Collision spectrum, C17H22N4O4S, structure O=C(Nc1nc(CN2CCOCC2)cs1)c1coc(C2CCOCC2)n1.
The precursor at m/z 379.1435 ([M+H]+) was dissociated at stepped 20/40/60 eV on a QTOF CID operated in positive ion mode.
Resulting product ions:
-----
83.0498[362] (C5H7O+)
94.0657[67] (C6H8N+)
106.0656[43] (C7H8N+)
122.0606[68] (C7H8NO+)
124.0763[41] (C7H10NO+)
134.0606[60] (C8H8NO+)
150.0554[98] (C8H8NO2+)
152.0711[118] (C8H10NO2+)
178.0503[110] (C9H8NO3+)
180.0660[546] (C9H10NO3+)
182.0388[89] (C7H8N3OS+)
198.0766[44]
264.0443[44] (C11H10N3O3S+)
274.0654[55] (C13H12N3O2S+)
292.0757[769] (C13H14N3O3S+)
379.1443[999] (C17H23N4O4S+)
-----
Collision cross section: 198.8
